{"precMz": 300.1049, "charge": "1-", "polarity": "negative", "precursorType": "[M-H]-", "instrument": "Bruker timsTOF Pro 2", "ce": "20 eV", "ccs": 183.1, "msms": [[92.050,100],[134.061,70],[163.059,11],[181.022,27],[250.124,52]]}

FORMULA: C17H19NO2S
FRAGMENTS: 181.022 C8H7NO2S-; 163.059 C10H11S-; 134.061 C8H8NO-; 92.050 C6H6N-
GROUPS: amide, benzene ring
SMILES: Cc1ccc(C)c(CS(=O)CC(=O)Nc2ccccc2)c1
NAME: 2-[(2,5-dimethylphenyl)methanesulfinyl]-N-phenylacetamide
